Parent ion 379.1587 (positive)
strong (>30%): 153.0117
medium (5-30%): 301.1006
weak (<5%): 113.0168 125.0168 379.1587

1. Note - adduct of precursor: [M+H]+
2. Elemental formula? C21H22N4OS
3. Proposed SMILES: N#Cc1c2c(c3c(c1NC(=O)CSc1ncccn1)CCCC3)CCCC2
4. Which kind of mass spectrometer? Orbitrap ID-X
5. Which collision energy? NCE 20
